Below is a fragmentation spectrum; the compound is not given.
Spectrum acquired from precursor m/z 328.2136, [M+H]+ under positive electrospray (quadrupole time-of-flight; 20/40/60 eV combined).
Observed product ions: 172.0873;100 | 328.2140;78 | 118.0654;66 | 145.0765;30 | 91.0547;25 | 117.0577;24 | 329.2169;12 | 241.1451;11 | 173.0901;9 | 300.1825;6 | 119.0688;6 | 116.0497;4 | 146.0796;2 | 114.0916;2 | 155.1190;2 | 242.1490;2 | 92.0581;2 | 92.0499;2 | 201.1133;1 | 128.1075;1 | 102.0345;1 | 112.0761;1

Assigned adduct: [M+H]+. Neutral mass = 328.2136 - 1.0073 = 327.2063 Da.
Against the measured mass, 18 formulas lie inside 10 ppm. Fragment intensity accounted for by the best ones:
C18H25N5O +1.3 ppm, 88%
C15H26FN5O2 -2.2 ppm, 40%
C16H30N3O2P -3.8 ppm, 40%
Fragments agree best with C18H25N5O, which has 9 rings plus double bonds and a +1.3 ppm error.
Top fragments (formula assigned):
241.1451 C14H17N4+, loss of morpholine (C4H9NO)
172.0873 C10H10N3+, loss of C8H16N2O
118.0654 C8H8N+, loss of C10H18N4O
117.0577 C8H7N+, loss of C10H19N4O
91.0547 C7H7+, loss of C11H19N5O; benzyl/tropylium
Parts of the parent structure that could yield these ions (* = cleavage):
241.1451 *C1CCN(Cc2ccc(-n3cncn3)c(C)c2)C1
172.0873 *Cc1ccc(-n2cncn2)c(C)c1
91.0547 *c1ccc(*)c(C)c1
Confirmed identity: 4-(1-{[3-methyl-4-(1H-1,2,4-triazol-1-yl)phenyl]methyl}pyrrolidin-3-yl)morpholine, C18H25N5O, Cc1cc(CN2CCC(N3CCOCC3)C2)ccc1-n1cncn1
